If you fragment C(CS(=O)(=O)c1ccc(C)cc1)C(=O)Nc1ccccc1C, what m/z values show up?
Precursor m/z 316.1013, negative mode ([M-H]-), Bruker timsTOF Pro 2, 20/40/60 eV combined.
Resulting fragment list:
63.963 = 5; 91.055 = 11; 107.051 = 2; 155.017 = 100; 316.103 = 8
